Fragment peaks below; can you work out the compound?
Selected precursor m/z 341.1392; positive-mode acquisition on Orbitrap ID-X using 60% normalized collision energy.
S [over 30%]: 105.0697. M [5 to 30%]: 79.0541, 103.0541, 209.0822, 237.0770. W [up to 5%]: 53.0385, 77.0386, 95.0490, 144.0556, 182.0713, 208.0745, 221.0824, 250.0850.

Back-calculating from [M+H]+, 341.1392 - 1.0073 yields a neutral mass of 340.1319 Da.
Mass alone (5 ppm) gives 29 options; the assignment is C21H16N4O, error -1.4 ppm, RDBE 16.
Formulas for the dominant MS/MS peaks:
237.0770 C13H9N4O+, loss of C8H8
209.0822 C12H9N4+, loss of C9H8O
105.0697 C8H9+, loss of C13H8N4O
103.0541 C8H7+, loss of C13H10N4O
79.0541 C6H7+, loss of C15H10N4O
Give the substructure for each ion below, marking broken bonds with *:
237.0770 *n1c(-c2ccco2)nc2nc3ccccc3nc21
105.0697 *CCc1ccccc1
103.0541 *CCc1ccccc1
79.0541 *c1ccccc1
Everything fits c1(-c2ccco2)nc2nc3ccccc3nc2n1CCc1ccccc1, a C21H16N4O molecule.
